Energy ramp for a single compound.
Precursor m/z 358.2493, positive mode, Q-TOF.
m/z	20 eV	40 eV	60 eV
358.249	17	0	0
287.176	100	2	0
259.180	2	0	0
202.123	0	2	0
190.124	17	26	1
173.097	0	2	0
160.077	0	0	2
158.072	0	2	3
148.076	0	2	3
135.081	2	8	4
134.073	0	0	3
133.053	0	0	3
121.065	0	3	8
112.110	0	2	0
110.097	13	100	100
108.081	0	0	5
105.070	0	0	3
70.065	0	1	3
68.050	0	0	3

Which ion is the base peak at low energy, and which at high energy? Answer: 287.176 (C17H23N2O2+) and 110.097 (C7H12N+), respectively.
Q: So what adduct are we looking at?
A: [M+H]+
Q: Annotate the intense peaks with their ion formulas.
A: 287.176 C17H23N2O2+; 190.124 C12H16NO+; 110.097 C7H12N+
Q: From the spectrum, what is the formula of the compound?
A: C21H31N3O2
Q: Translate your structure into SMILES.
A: COc1ccc(C(CNC(=O)C2CCCN2C2CC2)N2CCCC2)cc1
